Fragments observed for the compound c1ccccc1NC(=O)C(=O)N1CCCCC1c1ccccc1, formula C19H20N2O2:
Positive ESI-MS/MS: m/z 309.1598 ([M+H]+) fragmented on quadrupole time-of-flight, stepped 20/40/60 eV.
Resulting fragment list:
Ion m/z, rel_int, assignment
77.039, 22, C6H5+
91.055, 100, C7H7+
94.065, 35, C6H8N+
115.055, 16, C9H7+
117.070, 35, C9H9+
120.045, 15, C7H6NO+
128.060, 11, C5H8N2O2+
145.102, 95, C11H13+
162.128, 21, C11H16N+
177.066, 13, C9H9N2O2+
188.108, 88, C12H14NO+
CCS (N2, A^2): 171.2
